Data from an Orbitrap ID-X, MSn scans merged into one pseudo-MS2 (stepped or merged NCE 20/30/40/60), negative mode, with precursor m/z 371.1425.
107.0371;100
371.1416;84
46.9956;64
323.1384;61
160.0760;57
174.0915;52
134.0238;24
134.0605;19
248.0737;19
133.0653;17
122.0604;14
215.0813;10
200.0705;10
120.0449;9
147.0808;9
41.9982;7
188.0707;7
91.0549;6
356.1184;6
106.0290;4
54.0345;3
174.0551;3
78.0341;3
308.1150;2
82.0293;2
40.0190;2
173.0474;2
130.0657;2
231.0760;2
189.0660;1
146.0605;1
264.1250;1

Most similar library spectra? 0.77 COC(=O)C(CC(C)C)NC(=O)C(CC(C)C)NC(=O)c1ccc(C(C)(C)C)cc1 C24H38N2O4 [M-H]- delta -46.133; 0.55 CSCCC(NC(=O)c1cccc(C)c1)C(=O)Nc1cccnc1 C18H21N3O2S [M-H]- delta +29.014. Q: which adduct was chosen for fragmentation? [M-H]-. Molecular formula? C20H24N2O3S. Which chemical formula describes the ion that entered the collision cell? C20H23N2O3S-. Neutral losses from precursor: CH4S (methanethiol) to 323.1384. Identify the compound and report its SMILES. COc1ccc(NC(=O)C(CCSC)NC(=O)c2ccc(C)cc2)cc1.
